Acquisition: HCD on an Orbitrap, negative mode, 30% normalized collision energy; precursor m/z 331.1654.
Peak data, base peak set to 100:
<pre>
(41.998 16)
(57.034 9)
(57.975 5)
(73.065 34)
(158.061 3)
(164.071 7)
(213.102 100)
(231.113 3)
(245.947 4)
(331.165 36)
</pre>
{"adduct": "[M-H]-", "formula": "C18H24N2O4", "precursor_ion": "C18H23N2O4-", "smiles": "CC(C)(C)OC(=O)N1CC2CC1C(C(=O)O)N2Cc1ccccc1"}
